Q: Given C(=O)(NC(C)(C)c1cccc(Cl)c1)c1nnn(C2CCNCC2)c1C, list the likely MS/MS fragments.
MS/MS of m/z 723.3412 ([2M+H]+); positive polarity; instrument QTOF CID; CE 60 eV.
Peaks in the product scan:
strong (>30%): 84.080 [C5H10N+] 125.018 153.048 [C9H10Cl+] 182.127 192.058 194.035 234.067
CCS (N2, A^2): 278.2
